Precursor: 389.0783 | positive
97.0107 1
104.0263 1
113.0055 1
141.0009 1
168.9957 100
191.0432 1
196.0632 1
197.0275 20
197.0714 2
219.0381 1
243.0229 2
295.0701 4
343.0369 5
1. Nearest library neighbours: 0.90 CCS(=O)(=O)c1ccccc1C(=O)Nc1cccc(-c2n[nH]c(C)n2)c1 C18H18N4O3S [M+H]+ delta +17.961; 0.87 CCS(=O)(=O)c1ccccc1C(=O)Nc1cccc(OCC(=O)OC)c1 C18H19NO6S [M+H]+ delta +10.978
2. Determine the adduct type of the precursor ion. [M+H]+
3. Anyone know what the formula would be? C16H15F3N2O4S
4. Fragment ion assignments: 343.0369 C14H10F3N2O3S+, 168.9957 C7H5O3S+
5. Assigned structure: CCS(=O)(=O)c1ccccc1C(=O)Nc1ccc(OCC(F)(F)F)nc1
6. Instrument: Bruker timsTOF Pro 2
7. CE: 40 eV
8. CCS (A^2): 185.6
